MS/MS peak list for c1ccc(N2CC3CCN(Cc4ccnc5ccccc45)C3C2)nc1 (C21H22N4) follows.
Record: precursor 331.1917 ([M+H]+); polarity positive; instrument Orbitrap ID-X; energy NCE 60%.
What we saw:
94.065(113) C6H8N+; 95.073(100) C6H9N+; 96.081(192) C6H10N+; 107.060(341) C6H7N2+; 108.081(246) C7H10N+; 115.054(111); 130.065(1000) C9H8N+; 142.065(879) C10H8N+; 144.081(106) C10H10N+; 145.076(563) C9H9N2+; 156.081(226) C11H10N+; 159.091(110) C10H11N2+; 173.107(112) C11H13N2+; 194.096(328) C14H12N+; 208.112(91) C15H14N+; 237.139(295) C16H17N2+
